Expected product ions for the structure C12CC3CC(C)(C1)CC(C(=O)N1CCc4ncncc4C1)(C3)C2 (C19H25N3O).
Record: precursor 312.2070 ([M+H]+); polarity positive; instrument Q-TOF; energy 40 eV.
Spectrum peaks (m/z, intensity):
m/z,Relative,label
149.133,100,C11H17+
312.207,22,C19H26N3O+
93.071,13,C7H9+
107.086,9,C8H11+
294.196,8,C19H24N3+
107.061,7,C6H7N2+
121.102,5,C9H13+
119.061,3,C7H7N2+
134.072,3,C7H8N3+
81.070,3,
241.170,3,
284.213,2,C18H26N3+
